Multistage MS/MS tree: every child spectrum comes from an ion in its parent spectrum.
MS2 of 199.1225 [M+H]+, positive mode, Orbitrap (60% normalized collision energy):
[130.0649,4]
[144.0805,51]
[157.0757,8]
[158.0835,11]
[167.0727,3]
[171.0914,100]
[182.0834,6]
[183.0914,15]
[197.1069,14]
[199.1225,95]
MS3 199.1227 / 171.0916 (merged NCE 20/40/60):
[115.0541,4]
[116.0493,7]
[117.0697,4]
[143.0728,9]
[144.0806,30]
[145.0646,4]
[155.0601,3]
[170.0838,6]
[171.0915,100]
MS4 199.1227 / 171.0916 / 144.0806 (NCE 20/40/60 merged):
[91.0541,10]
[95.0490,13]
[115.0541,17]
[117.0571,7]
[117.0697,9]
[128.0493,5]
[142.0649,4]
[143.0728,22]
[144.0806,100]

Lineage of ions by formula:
C13H15N2+, minus C2H4 gives C11H11N2+, minus CHN gives C10H10N+
- Suggest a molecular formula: C13H14N2
- Assigned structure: Nc1c2c(nc3ccccc13)CCCC2
- Name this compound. Tacrine
